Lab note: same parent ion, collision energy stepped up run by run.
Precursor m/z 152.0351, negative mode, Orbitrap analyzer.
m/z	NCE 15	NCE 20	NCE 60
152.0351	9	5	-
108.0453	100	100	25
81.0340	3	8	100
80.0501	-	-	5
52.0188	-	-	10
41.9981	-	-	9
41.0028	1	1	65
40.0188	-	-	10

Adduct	[M-H]-
Formula	C7H7NO3
Smiles	O=C(O)c1ocnc1C1CC1
Name	4-cyclopropyl-1,3-oxazole-5-carboxylic acid
